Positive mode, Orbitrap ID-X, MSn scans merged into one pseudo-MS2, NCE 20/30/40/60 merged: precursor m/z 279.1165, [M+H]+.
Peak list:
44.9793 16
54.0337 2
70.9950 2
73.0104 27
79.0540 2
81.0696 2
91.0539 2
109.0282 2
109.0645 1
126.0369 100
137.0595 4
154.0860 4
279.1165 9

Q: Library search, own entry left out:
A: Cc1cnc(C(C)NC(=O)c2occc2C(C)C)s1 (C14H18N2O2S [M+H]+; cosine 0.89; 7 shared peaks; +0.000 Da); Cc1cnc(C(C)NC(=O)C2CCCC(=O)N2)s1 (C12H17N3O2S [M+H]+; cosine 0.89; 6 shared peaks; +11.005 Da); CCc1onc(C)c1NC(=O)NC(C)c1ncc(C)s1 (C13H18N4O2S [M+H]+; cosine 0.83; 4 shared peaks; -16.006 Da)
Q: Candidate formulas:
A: C12H12F2N6 (+0.3 ppm), C14H15F5 (-0.6 ppm), C14H18N2O2S (+1.2 ppm), C11H16F6O (-4.7 ppm), C12H23O3PS (-4.8 ppm); 13 CHNOPSFCl formulas within 5 ppm
Q: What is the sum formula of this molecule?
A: C14H18N2O2S
Q: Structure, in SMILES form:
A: Cc1csc(C(C)NC(=O)c2occc2C(C)C)n1
